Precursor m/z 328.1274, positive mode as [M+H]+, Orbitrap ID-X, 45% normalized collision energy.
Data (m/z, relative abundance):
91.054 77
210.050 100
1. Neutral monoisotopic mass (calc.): 327.1205
2. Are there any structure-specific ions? 91.054 = benzyl/tropylium
3. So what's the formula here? C18H18FN3S
4. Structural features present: thioether, benzene ring, aryl fluoride
5. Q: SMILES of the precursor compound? Cc1nnc(SCCCc2ccccc2)n1-c1ccc(F)cc1
